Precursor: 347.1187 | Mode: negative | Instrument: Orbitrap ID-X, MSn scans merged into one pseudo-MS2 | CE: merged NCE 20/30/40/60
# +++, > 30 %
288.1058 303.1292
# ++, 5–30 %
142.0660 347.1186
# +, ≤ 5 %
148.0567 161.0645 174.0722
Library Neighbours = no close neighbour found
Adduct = [M-H]-
Neutral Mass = 348.1274
Candidate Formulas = C16H26ClO4P (+0.7 ppm), C24H16N2O (-0.8 ppm), C11H24O12 (-2.3 ppm), C13H27ClFO5P (-2.6 ppm), C21H17FN2O2 (-4.1 ppm); 44 CHNOPSFCl formulas within 5 ppm
Formula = C21H17FN2O2
Smiles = Cc1c(Cc2ccc3ccccc3n2)c2cc(F)ccc2n1CC(=O)O
